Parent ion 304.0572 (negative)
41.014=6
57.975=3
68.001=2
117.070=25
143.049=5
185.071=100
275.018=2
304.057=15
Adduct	[M-H]-
Candidate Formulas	C12H17FNO3PS (-2.0 ppm), C8H11F4N3O5 (+3.3 ppm), C14H15N3OS2 (-3.9 ppm), C7H17Cl2N5O4 (-4.2 ppm), C10H12FN3O7 (-4.8 ppm); 28 CHNOPSFCl formulas within 5 ppm
Formula	C14H15N3OS2
Smiles	s1c(NC(=O)C2CC2c2ccccc2)nnc1SCC
Instrument	Orbitrap ID-X
Collision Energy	merged NCE 20/30/60
